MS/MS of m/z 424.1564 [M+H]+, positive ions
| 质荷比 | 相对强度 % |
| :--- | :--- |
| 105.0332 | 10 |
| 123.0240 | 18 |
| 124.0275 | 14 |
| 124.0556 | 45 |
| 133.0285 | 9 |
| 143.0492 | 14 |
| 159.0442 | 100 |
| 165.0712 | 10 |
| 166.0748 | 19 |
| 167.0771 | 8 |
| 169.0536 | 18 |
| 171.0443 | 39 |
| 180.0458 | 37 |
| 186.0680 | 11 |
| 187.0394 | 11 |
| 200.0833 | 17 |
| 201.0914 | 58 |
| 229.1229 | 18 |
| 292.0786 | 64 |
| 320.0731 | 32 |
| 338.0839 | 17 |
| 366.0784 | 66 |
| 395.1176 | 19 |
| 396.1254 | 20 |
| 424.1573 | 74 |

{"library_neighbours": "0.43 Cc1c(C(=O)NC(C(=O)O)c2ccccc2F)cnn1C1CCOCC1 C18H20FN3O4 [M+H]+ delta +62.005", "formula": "C24H22FNO5", "rdbe": "14", "smiles": "CCOc1c2c(c(OCC)c3ccccc13)C(=O)N(c1ccc(CC(=O)O)c(F)c1)C2", "instrument": "Orbitrap ID-X", "collision_energy": "NCE 20/30/60 merged"}
